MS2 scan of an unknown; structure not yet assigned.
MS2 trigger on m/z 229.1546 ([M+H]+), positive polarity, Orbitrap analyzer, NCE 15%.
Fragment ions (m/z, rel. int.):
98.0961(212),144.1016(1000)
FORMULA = C11H20N2O3
SMILES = CC(C)NC(=O)NC1(C(=O)O)CCCCC1
